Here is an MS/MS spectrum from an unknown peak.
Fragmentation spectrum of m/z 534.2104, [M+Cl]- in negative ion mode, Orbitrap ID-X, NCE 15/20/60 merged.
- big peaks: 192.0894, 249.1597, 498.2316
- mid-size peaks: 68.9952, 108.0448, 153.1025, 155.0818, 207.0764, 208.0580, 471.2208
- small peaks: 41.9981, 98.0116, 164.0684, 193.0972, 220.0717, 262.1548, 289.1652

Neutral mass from [M+Cl]-: 534.2104 - 34.9694 = 499.2410 Da.
The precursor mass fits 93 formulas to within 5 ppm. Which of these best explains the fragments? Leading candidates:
C21H35ClFN9S +0.3 ppm, 86%
C24H36F2N3O4P -0.3 ppm, 85%
C23H32F3N5O4 +0.7 ppm, 100%
C21H34F5N5OS +1.2 ppm, 97%
C23H40F3NO3S2 +1.7 ppm, 89%
Fragment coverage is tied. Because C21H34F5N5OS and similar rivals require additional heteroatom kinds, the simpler C23H32F3N5O4 is chosen (+0.7 ppm; RDBE 9).
Fragment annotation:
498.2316 C23H31F3N5O4-, loss of hydrogen chloride (ClH)
471.2208 C22H30F3N4O4-, loss of CH2ClN
249.1597 C14H21N2O2-, loss of C9H11ClF3N3O2
108.0448 C6H6NO-, loss of C17H26ClF3N4O3
68.9952 CF3-, loss of C22H32ClN5O4
Cleaved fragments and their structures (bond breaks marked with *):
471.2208 *C(CC1CCNC1=O)NC(=O)C1C2C(CN1C(=O)C(NC(=O)C(F)(F)F)C(C)(C)C)C2(C)C
68.9952 *C(F)(F)F
Structure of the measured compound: Nirmatrelvir, C23H32F3N5O4, C1CNC(=O)C1CC(C#N)NC(=O)C1C2C(CN1C(=O)C(NC(=O)C(F)(F)F)C(C)(C)C)C2(C)C.
